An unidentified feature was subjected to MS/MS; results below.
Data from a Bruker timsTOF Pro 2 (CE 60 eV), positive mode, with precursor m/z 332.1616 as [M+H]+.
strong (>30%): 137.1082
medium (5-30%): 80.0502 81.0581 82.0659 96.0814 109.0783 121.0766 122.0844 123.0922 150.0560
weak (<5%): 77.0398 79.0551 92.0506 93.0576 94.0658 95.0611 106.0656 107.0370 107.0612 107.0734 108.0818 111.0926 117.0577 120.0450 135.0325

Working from [M+H]+: M = 332.1616 - 1.0073 = 331.1543 Da.
Accurate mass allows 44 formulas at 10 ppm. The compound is C17H21N3O4 (+3.4 ppm, 9 rings plus double bonds).
Sub-formulas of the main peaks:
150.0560 C8H8NO2+, loss of C9H14N2O2
137.1082 C8H13N2+, loss of C9H9NO4
123.0922 C7H11N2+, loss of C10H11NO4
122.0844 C7H10N2+, loss of C10H12NO4
121.0766 C7H9N2+, loss of C10H13NO4
109.0783 C6H9N2+, loss of C11H13NO4
96.0814 C6H10N+, loss of C11H12N2O4
94.0658 C6H8N+, loss of C11H14N2O4
80.0502 C5H6N+, loss of C12H16N2O4
Cleavage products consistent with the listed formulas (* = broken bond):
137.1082 *C(C)c1c(C)nn(C)c1C
109.0783 *c1c(C)nn(C)c1C
The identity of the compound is COc1cc(NC(=O)C(C)c2c(C)nn(C)c2C)ccc1C(=O)O, formula C17H21N3O4.
